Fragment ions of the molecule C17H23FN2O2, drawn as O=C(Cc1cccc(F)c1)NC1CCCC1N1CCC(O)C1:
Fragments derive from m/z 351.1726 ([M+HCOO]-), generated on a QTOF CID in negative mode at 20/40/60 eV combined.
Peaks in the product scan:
mass/charge,RelativeIntensity
306.0096,3
305.1681,100
273.1391,2
195.1148,13
179.0259,7
109.0454,30
Ion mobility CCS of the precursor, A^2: 180.8
